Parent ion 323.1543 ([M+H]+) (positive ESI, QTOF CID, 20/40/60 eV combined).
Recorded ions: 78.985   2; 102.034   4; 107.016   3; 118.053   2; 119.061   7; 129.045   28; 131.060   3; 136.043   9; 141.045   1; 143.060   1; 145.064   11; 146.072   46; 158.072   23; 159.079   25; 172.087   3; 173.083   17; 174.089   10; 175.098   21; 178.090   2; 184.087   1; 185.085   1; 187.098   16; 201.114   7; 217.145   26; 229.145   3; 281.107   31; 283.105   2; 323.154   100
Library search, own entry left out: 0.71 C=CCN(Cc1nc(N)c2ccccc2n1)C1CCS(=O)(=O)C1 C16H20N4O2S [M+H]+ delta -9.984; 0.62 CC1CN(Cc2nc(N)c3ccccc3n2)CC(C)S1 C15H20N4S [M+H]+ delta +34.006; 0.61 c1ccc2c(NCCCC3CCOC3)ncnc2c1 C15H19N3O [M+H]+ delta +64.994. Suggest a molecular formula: C15H22N4O2S. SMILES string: CC(C)N(CCS(C)(=O)=O)Cc1nc(N)c2ccccc2n1.
